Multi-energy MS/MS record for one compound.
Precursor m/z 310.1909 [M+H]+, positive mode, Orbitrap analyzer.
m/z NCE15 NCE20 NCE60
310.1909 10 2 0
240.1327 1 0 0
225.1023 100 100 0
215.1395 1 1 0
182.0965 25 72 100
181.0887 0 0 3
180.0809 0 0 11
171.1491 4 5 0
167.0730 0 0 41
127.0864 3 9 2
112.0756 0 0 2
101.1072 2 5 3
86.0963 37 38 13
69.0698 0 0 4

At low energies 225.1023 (C14H13N2O+) dominates the spectrum; 182.0965 (C13H12N+) does so at high energies.
- Write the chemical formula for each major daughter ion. 225.1023 C14H13N2O+, 182.0965 C13H12N+, 180.0809 C13H10N+, 86.0963 C5H12N+
- Deduce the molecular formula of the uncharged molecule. C19H23N3O
- Top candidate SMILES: O=C(NC(Cc1ccccn1)c1ccccc1)N1CCCCC1
